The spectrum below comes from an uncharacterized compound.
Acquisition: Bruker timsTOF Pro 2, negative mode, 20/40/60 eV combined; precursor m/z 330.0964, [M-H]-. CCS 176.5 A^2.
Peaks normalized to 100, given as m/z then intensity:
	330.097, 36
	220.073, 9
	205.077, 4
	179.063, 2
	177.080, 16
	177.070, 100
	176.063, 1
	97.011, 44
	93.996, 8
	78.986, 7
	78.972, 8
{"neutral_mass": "331.1024", "precursor_ion": "C13H20N3O3S2-", "fragments": "177.070 C6H13N2O2S-; 97.011 C5H5S-; 78.972 HNO2S-", "formula": "C13H21N3O3S2", "rdbe": "5", "groups": "sulfonamide, urea, piperidine, thiophene", "smiles": "Cc1ccsc1CNC(=O)NC1CCCN(S(C)(=O)=O)C1"}
